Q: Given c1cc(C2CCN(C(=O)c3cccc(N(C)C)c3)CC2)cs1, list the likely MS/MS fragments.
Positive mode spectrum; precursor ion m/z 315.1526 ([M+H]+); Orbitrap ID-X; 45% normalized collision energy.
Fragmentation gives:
mz,intensity,formula
42.0339,23,C2H4N+
97.0108,38,C5H5S+
107.0732,50,C7H9N+
120.0811,526,C8H10N+
134.0604,33,C8H8NO+
135.0684,31,C8H9NO+
138.0919,65,
148.0762,999,C9H10NO+
151.0582,71,C9H11S+
166.0329,24,C8H8NOS+
194.0645,25,C10H12NOS+
315.1542,28,C18H23N2OS+
